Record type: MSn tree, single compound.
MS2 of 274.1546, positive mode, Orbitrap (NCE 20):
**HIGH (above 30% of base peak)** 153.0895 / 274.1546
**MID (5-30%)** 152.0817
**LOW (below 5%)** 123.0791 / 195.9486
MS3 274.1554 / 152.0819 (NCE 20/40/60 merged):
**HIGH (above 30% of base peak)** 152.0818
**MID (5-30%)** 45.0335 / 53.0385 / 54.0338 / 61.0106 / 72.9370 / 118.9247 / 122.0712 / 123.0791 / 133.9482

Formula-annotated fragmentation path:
C15H20N3O2+, minus C8H10O gives C7H10N3O+
Adduct	[M+H]+
Formula	C15H19N3O2
Smiles	c1(OCc2nnc3n2CCOCC3)ccccc1CC
